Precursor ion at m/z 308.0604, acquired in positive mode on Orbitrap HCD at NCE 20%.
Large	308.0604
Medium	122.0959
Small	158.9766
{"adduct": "[M+H]+", "formula": "C16H15Cl2NO", "fragments": "122.0959 C8H12N+", "smiles": "Clc1cccc(Cl)c1CC(=O)Nc1cc(C)ccc1C"}
